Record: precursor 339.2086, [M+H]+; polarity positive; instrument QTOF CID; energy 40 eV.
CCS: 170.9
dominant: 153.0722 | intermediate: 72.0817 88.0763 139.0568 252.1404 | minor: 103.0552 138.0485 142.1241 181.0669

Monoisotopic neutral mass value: 338.2006
Main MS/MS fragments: 252.1404 C14H19FNO2+, 153.0722 C9H10FO+, 139.0568 C8H8FO+, 138.0485 C8H7FO+, 88.0763 C4H10NO+, 72.0817 C4H10N+
Any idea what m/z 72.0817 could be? C4H10N+
Formula: C18H27FN2O3
What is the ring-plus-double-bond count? 6
Key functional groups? amide, methoxy, tertiary amine, benzene ring, morpholine, aryl fluoride
Can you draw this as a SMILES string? N1(C(C)(C)CNC(=O)CCc2cccc(OC)c2F)CCOCC1
Name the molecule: 3-(2-fluoro-3-methoxyphenyl)-N-[2-methyl-2-(morpholin-4-yl)propyl]propanamide
